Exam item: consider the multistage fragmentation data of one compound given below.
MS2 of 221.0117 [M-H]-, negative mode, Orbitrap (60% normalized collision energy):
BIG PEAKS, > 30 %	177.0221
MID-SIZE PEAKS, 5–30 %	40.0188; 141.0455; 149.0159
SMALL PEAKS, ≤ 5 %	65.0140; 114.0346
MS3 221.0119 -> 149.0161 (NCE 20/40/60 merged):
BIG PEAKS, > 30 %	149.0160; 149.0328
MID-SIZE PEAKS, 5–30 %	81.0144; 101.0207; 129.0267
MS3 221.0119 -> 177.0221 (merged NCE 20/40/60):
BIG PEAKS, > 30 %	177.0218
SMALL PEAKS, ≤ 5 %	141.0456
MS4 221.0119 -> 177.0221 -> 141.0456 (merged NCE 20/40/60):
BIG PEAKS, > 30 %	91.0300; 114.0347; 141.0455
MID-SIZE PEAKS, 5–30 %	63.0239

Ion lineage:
C10H6ClN2O2- -(CO2)-> C9H6ClN2- -(ClH)-> C9H5N2-
Q: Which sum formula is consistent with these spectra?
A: C10H7ClN2O2
Q: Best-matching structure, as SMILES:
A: O=C(O)c1cn[nH]c1-c1ccc(Cl)cc1
